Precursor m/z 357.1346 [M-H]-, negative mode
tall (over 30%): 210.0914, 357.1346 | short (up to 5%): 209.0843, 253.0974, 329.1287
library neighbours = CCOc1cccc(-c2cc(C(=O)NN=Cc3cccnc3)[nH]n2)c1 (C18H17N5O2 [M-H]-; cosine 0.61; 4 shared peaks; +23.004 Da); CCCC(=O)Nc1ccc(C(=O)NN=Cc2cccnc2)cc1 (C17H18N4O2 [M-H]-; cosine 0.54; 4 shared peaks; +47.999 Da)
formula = C21H18N4O2
fragments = 253.0974 C15H13N2O2-; 210.0914 C14H12NO-
smiles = Cc1cccc(C(=O)Nc2ccc(C(=O)NN=Cc3cccnc3)cc2)c1
instrument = Orbitrap ID-X
collision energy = NCE 20%
